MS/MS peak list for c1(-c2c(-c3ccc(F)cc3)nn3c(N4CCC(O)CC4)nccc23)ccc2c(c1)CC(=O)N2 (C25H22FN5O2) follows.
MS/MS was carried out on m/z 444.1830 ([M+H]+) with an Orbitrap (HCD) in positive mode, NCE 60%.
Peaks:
strong [30-100%]: 223.0979 251.0930 277.1084 372.1256 398.1414 | medium [5-30%]: 55.0540 57.0696 67.0539 266.0847 288.0947 305.1402 315.1042 316.0883 343.0991 345.1149 370.1466
